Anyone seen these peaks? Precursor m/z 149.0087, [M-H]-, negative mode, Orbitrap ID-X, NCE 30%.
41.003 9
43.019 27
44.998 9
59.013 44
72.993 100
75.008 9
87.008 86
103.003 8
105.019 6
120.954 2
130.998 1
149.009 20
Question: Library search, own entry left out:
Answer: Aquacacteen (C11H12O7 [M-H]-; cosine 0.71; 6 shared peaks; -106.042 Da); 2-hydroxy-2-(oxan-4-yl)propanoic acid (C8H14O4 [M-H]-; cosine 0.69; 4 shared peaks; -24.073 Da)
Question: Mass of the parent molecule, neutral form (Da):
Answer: 150.0164
Question: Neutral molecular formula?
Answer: C4H6O6
Question: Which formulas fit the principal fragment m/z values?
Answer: 87.008 C3H3O3-, 72.993 C2HO3-, 59.013 C2H3O2-
Question: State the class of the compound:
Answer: Organic oxygen compounds > Organooxygen compounds > Carbohydrates and carbohydrate conjugates
Question: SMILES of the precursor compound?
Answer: O=C(O)C(O)C(O)C(=O)O
Question: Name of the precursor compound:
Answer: Tartaric acid
Question: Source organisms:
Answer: Punica granatum, Vitis vinifera, Tamarindus indica, Phaseolus vulgaris, among others
